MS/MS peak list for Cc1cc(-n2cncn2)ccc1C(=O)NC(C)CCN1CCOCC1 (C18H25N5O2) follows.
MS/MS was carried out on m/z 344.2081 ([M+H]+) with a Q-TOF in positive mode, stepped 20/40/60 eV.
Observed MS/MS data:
186.067 (100), 344.209 (46), 257.140 (46), 104.050 (14), 132.045 (13), 159.056 (9), 158.072 (5), 131.061 (4)
